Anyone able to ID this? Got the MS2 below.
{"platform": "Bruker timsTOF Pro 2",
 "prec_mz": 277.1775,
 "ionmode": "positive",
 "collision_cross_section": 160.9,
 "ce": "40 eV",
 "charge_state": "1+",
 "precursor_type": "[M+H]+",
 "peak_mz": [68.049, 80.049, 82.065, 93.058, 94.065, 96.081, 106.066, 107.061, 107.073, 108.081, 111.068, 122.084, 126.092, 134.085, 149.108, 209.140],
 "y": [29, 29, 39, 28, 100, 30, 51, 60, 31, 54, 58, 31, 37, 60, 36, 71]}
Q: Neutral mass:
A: 276.1699
Q: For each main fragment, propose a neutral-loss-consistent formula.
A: 209.140 C10H17N4O+, 134.085 C8H10N2+, 94.065 C6H8N+
Q: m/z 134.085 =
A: C8H10N2+
Q: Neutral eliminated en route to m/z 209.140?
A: C3H4N2
Q: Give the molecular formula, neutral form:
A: C13H20N6O
Q: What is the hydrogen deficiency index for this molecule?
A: 7
Q: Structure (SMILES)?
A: COC1CN(CCn2cccn2)CC1c1cn(C)nn1
